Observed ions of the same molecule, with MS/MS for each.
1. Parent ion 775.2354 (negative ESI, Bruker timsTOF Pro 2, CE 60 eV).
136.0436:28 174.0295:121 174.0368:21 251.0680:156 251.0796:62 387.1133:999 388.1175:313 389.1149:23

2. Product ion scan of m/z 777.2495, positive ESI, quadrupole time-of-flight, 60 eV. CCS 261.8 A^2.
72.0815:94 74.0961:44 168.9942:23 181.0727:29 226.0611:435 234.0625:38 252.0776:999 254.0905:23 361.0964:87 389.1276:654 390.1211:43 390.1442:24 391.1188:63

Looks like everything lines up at 388.1213 from 775.2354 as [2M-H]-; 388.1211 from 777.2495 as [2M+H]+ neutral.
{"formula": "C18H20N4O4S", "fragments": "from the [2M-H]- precursor, 387.1133 C18H19N4O4S-", "smiles": "CCN(CC)S(=O)(=O)c1cccc(C(=O)Nc2ccc3[nH]c(=O)[nH]c3c2)c1"}
